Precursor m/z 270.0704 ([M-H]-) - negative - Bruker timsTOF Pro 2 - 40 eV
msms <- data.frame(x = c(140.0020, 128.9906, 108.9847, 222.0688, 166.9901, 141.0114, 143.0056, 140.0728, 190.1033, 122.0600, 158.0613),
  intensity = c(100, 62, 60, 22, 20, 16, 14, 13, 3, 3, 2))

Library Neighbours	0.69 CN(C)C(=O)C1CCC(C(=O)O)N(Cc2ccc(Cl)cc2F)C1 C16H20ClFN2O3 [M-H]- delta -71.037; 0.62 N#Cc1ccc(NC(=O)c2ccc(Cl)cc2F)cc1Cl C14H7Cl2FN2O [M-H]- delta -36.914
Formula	C13H15ClFNO2
Fragments	222.0688 C12H13ClNO-, 128.9906 C6H3ClF-, 108.9847 C6H2Cl-
Groups	carboxylic acid, tertiary amine, benzene ring, piperidine, aryl fluoride, aryl chloride
Smiles	O=C(O)C1CCCCN1Cc1ccc(Cl)cc1F
